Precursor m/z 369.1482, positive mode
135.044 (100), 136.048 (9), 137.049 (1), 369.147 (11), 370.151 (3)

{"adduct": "[M+H]+", "candidate_formulas": "C17H30ClFOS2 (-0.4 ppm), C17H24N2O5S (+0.9 ppm), C16H22FN4O3P (-1.2 ppm), C15H21FN6O2S (-5.8 ppm), C19H26FO2PS (+9.3 ppm); 99 CHNOPSFCl formulas within 10 ppm", "formula": "C17H24N2O5S", "diagnostic_ions": "135.044 = methylenedioxybenzyl or methoxybenzoyl", "smiles": "CCN(CC(=O)NC1(C)CCS(=O)(=O)C1)Cc1ccc2c(c1)OCO2", "instrument": "Bruker timsTOF Pro 2", "collision_energy": "20 eV", "ccs": "183.8"}
